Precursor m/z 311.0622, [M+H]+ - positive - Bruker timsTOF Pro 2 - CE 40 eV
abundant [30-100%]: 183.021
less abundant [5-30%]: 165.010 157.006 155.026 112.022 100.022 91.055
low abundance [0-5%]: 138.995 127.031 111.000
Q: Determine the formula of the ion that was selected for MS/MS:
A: C14H16ClN2O2S+
Q: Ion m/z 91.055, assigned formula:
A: C7H7+
Q: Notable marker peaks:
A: 91.055 = benzyl/tropylium
Q: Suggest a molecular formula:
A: C14H15ClN2O2S
Q: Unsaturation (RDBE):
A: 8
Q: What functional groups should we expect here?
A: secondary amine; benzene ring; thiazole; aryl chloride
Q: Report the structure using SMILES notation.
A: Cc1ncsc1CNCc1cc(Cl)c2c(c1)OCCO2
